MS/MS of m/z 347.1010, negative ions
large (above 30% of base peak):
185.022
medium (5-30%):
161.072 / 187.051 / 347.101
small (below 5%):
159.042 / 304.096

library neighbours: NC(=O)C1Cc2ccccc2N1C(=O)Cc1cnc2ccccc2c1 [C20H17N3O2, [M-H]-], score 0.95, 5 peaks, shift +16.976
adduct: [M-H]-
formula: C18H15F3N2O2
fragments: 187.051 C10H7N2O2-; 185.022 C9H4F3O-; 161.072 C9H9N2O-; 159.042 C8H6F3-
name: (2S)-1-{2-[4-(trifluoromethyl)phenyl]acetyl}-2,3-dihydro-1H-indole-2-carboxamide
smiles: NC(=O)C1Cc2ccccc2N1C(=O)Cc1ccc(C(F)(F)F)cc1
instrument: Bruker timsTOF Pro 2
collision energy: 20 eV
ccs: 189.1
